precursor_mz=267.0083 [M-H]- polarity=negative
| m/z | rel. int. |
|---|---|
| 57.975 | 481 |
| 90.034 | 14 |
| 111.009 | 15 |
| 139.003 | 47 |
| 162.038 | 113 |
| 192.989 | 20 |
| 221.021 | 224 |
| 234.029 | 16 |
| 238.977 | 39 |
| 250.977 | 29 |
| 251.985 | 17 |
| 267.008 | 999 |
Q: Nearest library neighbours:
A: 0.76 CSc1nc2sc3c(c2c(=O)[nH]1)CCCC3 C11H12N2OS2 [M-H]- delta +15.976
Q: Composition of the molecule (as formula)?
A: C11H12N2S3
Q: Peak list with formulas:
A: 238.977 C9H7N2S3-, 221.021 C10H9N2S2-
Q: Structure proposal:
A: CSc1nc2sc3c(c2c(=S)[nH]1)CCCC3
Q: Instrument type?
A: Orbitrap ID-X
Q: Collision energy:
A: stepped or merged NCE 20/45/60
